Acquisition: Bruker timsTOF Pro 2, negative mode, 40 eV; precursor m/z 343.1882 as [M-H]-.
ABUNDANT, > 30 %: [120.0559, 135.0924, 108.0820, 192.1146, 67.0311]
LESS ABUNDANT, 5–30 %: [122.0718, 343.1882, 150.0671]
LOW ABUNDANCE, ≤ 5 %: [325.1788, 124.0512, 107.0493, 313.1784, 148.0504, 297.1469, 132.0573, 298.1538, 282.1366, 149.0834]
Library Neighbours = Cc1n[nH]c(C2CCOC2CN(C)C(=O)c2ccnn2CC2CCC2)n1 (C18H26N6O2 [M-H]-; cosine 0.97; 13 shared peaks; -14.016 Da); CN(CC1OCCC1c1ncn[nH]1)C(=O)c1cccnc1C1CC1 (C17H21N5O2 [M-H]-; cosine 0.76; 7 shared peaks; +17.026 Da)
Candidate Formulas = C17H24N6O2 (-1.7 ppm), C10H29FN8S2 (+4.1 ppm), C16H28F4O3 (-5.8 ppm), C12H30ClFN6S (+8.6 ppm), C12H30FN4O4P (-9.9 ppm); 38 CHNOPSFCl formulas within 10 ppm
Formula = C17H24N6O2
Fragments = 325.1788 C17H21N6O-, 192.1146 C10H14N3O-, 150.0671 C7H8N3O-, 135.0924 C8H11N2-, 124.0512 C5H6N3O-, 122.0718 C6H8N3-, 120.0559 C6H6N3-, 67.0311 C3H3N2-
Neutral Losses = H2O (water) to 325.1788
Smiles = CN(CC1OCCC1c1ncn[nH]1)C(=O)c1ccnn1CC1CCC1
